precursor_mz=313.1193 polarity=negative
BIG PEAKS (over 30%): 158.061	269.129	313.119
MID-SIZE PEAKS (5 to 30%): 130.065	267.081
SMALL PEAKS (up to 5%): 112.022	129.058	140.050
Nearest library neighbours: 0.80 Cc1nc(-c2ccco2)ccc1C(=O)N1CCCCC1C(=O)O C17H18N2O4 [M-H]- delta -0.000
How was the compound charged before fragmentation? [M-H]-
Monoisotopic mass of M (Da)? 314.1267
Which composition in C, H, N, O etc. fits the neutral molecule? C17H18N2O4
Can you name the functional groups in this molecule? carboxylic acid, amide, pyridine, piperidine, furan
Canonical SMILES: O=C(O)C1CCCN(C(=O)c2ccc(-c3ccco3)nc2C)C1
MS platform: Bruker timsTOF Pro 2
Collision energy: 20/40/60 eV combined
Collision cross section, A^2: 190.1
